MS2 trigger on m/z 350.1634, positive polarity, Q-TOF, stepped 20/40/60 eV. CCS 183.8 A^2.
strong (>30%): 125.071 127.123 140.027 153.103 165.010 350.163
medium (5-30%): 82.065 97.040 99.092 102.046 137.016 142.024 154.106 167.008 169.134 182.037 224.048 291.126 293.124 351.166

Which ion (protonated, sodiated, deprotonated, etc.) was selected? [M+H]+
MolecularFormula: C18H24ClN3O2
Identify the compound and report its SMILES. CC(=O)NC(CC(=O)N1CCC(N2CCC2)C1)c1ccc(Cl)cc1
